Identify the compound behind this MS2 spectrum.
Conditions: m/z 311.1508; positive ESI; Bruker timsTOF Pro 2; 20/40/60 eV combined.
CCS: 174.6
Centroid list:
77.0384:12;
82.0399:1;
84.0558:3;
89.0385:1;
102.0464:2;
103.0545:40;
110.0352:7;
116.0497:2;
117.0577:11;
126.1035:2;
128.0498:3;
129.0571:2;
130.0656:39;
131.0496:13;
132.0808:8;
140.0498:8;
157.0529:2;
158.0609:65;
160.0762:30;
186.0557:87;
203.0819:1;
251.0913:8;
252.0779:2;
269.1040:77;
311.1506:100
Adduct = [M+H]+
Formula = C17H18N4O2
Smiles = Cc1nc(-c2ccco2)ccc1C(=O)Nc1ccnn1C(C)C
